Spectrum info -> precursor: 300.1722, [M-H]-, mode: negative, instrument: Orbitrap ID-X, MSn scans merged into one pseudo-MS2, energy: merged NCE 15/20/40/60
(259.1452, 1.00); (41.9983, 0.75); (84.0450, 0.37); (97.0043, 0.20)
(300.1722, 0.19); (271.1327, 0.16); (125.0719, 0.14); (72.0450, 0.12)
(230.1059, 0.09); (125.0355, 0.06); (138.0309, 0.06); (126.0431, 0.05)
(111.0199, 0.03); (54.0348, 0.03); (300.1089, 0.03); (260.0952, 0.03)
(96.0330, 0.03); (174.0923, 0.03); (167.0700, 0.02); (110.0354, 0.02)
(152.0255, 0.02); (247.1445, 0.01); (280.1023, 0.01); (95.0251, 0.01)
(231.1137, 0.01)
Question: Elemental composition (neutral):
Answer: C17H23N3O2
Question: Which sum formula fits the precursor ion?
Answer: C17H22N3O2-
Question: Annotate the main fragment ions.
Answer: 271.1327 C15H17N3O2-, 138.0309 C5H4N3O2-, 126.0431 C5H6N2O2-, 125.0719 C6H9N2O-, 125.0355 C5H5N2O2-, 84.0450 C4H6NO-, 72.0450 C3H6NO-, 41.9983 CNO-
Question: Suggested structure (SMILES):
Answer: CCc1onc(C)c1NC(=O)NC(C)c1cc(C)cc(C)c1
